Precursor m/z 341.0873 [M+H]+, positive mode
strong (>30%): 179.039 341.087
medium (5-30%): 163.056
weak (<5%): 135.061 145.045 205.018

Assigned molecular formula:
C17H13FN4OS
Write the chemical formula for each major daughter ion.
163.056 C10H8FO+
What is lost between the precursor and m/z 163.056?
C7H6N4S
Give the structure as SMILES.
O=C(Nc1nnc(-c2ccccn2)s1)C1CC1c1ccc(F)cc1
Instrument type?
Bruker timsTOF Pro 2
CE:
20 eV
Collision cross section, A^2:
184.5
